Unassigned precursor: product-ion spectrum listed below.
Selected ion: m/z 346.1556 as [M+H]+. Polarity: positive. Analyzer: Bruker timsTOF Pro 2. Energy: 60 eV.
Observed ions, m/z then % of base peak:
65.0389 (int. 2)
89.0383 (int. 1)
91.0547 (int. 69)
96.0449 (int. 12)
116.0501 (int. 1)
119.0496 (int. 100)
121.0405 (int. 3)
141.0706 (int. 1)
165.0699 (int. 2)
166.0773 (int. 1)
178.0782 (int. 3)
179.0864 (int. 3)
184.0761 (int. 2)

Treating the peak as [M+H]+ leaves a neutral of 346.1556 - 1.0073 = 345.1483 Da.
Mass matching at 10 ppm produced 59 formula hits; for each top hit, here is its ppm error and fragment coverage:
C14H19N9S -0.3 ppm, 100%
C18H20FN3O3 -1.6 ppm, 100%
C21H19N3O2 +1.7 ppm, 100%
C11H17F2N9O2 +2.9 ppm, 100%
C16H20ClN7 +4.2 ppm, 100%
Both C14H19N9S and C21H19N3O2 rationalize the MS/MS pattern to the same extent, and the correct formula is C21H19N3O2 (+1.7 ppm, RDBE 14).
Formulas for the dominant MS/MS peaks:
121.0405 C6H5N2O+, loss of C15H15NO
119.0496 C8H7O+, loss of C13H13N3O
91.0547 C7H7+, loss of C14H13N3O2; benzyl/tropylium
Give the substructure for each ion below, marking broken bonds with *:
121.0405 *C(=O)Nc1ccncc1
119.0496 *C(=O)c1ccccc1C
91.0547 *c1ccccc1C
The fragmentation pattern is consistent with Cc1ccccc1C(=O)NCc1cccc(C(=O)Nc2ccncc2)c1, formula C21H19N3O2.
